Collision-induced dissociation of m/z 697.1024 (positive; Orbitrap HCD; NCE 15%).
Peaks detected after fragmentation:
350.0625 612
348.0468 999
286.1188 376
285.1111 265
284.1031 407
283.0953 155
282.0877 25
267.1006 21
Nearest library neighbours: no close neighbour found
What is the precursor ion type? [M+H]+
Neutral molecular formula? C30H28N6O6S4
So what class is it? Indoles and derivatives
Resolved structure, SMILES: CN1C(=O)C23CC4(C56CC78SSC(CO)(C(=O)N7C5Nc5ccccc56)N(C)C8=O)c5ccccc5NC4N2C(=O)C1(CO)SS3
Name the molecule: Chaetocin
Known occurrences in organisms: Chaetomium virescens, Chaetomium minutum
